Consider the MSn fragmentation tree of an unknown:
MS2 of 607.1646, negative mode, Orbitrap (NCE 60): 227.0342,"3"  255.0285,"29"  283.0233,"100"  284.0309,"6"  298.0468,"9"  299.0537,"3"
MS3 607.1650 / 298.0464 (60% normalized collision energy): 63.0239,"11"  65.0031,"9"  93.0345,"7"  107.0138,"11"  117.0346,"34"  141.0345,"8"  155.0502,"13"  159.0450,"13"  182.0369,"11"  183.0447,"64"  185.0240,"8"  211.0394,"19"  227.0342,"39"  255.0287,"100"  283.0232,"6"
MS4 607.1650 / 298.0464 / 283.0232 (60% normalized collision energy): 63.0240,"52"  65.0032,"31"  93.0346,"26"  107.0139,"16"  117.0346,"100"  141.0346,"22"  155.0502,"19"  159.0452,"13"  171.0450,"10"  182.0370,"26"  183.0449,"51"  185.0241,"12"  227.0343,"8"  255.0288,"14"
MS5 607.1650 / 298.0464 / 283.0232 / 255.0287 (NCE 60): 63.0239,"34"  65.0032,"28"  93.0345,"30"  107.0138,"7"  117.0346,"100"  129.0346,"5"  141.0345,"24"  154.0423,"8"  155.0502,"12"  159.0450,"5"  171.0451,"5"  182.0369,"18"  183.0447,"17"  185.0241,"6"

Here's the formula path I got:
C28H31O15-, minus C12H21O9 gives C16H10O6-, minus CH3 gives C15H7O6-, minus CO gives C14H7O5-
1. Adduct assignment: [M-H]-
2. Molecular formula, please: C28H32O15
3. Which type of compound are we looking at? Phenylpropanoids and polyketides > Flavonoids > Flavonoid glycosides
4. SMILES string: C1(O)C(O)C(C)OC(Oc2cc(O)c3c(=O)c(OC4OC(CO)C(O)C(O)C4O)c(-c4ccc(OC)cc4)oc3c2)C1O
